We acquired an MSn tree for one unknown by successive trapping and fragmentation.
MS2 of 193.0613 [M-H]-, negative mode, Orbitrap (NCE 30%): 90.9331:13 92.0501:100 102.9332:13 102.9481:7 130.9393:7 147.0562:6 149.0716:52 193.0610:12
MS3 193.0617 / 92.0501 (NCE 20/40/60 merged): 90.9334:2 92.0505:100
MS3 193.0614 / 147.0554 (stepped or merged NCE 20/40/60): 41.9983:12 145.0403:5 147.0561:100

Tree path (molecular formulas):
C9H9N2O3-, minus C3H3NO3 gives C6H6N-
C9H9N2O3-, minus CH2O2 gives C8H7N2O-
Which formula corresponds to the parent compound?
C9H10N2O3
Compound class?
Benzenoids > Benzene and substituted derivatives > Benzoic acids and derivatives
Substance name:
4-Aminohippuric acid
2D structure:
Nc1ccc(C(=O)NCC(=O)O)cc1
Which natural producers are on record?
Daphnia magna
